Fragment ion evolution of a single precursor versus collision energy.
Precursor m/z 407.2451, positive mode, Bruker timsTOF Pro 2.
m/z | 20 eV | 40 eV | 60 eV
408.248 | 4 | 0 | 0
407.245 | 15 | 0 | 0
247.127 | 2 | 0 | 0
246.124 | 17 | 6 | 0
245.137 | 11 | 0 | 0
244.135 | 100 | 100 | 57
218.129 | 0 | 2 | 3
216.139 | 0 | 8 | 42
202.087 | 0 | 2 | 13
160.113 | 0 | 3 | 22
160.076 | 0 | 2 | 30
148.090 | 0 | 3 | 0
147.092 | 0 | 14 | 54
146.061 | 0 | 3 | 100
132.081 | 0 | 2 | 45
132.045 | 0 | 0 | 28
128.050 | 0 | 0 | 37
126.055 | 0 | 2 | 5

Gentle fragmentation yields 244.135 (C15H18NO2+) as the main ion, while stronger fragmentation makes 146.061 (C9H8NO+) the main ion.
- Give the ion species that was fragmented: [M+H]+
- From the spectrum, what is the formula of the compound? C24H30N4O2
- Top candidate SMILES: c1ccnc(N2CCN(C(=O)CCC(=O)N3CCCC(C)c4ccccc43)CC2)c1
